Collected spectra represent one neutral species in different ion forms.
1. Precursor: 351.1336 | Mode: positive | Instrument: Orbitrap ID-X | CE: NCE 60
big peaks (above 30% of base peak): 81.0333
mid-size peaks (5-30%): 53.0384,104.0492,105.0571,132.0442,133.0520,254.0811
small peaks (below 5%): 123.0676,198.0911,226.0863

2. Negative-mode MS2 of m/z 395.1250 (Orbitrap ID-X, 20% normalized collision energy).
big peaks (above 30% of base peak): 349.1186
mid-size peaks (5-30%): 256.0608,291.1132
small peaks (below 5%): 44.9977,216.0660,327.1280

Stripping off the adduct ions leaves 350.1263 from 351.1336 as [M+H]+, 350.1268 from 395.1250 as [M+HCOO]-.
FORMULA: C20H18N2O4
FRAGMENTS: from the [M+HCOO]- precursor, 349.1186 C20H17N2O4-, 256.0608 C14H10NO4-
SMILES: O=C(COc1ccccc1)Nc1cccc(C(=O)NCc2ccco2)c1
